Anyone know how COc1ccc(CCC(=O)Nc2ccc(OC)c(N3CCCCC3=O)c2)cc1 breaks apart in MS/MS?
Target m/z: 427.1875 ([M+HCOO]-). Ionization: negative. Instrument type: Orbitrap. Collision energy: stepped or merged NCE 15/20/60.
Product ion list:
s (>30%): 44.9977 / 231.0766 [C12H11N2O3-] / 381.1813 [C22H25N2O4-] | m (5-30%): 322.1440 [C20H20NO3-]
